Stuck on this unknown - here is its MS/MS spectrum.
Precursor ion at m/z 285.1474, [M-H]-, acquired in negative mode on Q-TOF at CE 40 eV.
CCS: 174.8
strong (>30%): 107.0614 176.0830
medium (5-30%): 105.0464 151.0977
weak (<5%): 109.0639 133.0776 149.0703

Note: [M-H]- assumed; M = 285.1474 + 1.0073 = 286.1547 Da.
Within 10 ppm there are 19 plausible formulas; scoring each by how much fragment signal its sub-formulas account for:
C14H18N6O +1.6 ppm, 100%
C11H19FN6O2 -2.4 ppm, 100%
C12H23N4O2P -4.1 ppm, 100%
C13H22N2O5 +6.3 ppm, 100%
Tied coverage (C14H18N6O / C13H22N2O5). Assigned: C14H18N6O | +1.6 ppm | RDBE 9
Main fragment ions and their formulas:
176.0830 C9H10N3O-, loss of C5H7N3
151.0977 C7H11N4-, loss of C7H6N2O
107.0614 C6H7N2-, loss of C8H10N4O
105.0464 C6H5N2-, loss of C8H12N4O
Substructure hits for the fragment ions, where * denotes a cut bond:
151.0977 *N1CCn2c(CC)nnc2C1
107.0614 *c1n[nH]c2c1CCC2
105.0464 *c1n[nH]c2c1CCC2
Solution: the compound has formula C14H18N6O and SMILES CCc1nnc2n1CCN(C(=O)c1n[nH]c3c1CCC3)C2.
